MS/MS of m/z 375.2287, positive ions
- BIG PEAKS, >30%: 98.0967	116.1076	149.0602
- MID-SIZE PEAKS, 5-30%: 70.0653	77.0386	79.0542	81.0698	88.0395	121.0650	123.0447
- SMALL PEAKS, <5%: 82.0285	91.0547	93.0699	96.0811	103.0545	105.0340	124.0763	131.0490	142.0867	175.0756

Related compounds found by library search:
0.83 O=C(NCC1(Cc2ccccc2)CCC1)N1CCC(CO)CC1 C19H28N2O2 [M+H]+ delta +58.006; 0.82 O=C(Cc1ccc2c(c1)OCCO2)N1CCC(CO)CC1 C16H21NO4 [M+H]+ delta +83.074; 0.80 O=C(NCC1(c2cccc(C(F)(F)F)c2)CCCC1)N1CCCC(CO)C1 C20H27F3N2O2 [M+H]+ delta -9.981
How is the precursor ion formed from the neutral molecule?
[M+H]+
Assigned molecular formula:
C21H30N2O4
Top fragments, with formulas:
149.0602 C9H9O2+; 116.1076 C6H14NO+; 98.0967 C6H12N+
Which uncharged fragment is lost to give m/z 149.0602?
C12H22N2O2
Inferred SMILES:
O=C(NCC1(c2ccc3c(c2)OCCO3)CCCC1)N1CCCC(CO)C1
Instrument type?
Bruker timsTOF Pro 2
Energy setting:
60 eV
CCS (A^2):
185.2
